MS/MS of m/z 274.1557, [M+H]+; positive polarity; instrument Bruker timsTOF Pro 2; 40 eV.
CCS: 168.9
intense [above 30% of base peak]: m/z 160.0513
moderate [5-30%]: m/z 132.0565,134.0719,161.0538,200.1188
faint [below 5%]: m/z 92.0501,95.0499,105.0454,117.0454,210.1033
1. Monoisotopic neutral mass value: 273.1477
2. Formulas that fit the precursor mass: C8H19N9S (0.0 ppm), C7H21ClFN7O (+1.5 ppm), C15H19N3O2 (+2.6 ppm), C13H24NO3P (-3.5 ppm), C10H20ClN7 (+5.7 ppm); 13 CHNOPSFCl formulas within 10 ppm
3. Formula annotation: C15H19N3O2
4. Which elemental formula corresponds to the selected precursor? C15H20N3O2+
5. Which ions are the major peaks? 200.1188 C12H14N3+, 160.0513 C8H6N3O+, 134.0719 C7H8N3+, 132.0565 C7H6N3+, 95.0499 C6H7O+
6. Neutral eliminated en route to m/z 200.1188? C3H6O2
7. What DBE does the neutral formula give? 8
8. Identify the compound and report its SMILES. CCOC1(C(=O)Nc2nc3ccccc3[nH]2)CCCC1
